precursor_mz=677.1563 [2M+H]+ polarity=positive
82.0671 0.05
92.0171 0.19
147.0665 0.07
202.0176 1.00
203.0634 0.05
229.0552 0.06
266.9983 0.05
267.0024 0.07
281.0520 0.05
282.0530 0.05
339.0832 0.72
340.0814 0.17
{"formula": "C15H15FN2O4S", "smiles": "CN(C)S(=O)(=O)c1cc(C(=O)N2CCc3ccc(F)cc32)co1", "instrument": "Bruker timsTOF Pro 2", "collision_energy": "60 eV", "ccs": "242.0"}
